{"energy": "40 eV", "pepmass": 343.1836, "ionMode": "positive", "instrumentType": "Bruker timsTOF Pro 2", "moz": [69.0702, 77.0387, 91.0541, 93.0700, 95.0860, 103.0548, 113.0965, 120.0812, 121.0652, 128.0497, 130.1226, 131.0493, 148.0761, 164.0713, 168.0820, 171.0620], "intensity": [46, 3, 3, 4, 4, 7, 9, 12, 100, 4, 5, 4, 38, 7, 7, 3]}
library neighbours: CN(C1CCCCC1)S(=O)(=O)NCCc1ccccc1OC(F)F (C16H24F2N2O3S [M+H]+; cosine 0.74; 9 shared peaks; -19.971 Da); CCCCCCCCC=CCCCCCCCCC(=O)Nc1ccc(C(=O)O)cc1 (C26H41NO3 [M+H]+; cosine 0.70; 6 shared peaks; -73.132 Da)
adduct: [M+H]+
formula: C17H24F2N2O3
fragments: 148.0761 C9H10NO+, 121.0652 C8H9O+, 120.0812 C8H10N+, 113.0965 C7H13O+, 69.0702 C5H9+
groups: urea, benzene ring
smiles: CC1CC(NC(=O)NCCc2ccccc2OC(F)F)CC(C)O1
name: 1-{2-[2-(difluoromethoxy)phenyl]ethyl}-3-(2,6-dimethyloxan-4-yl)urea
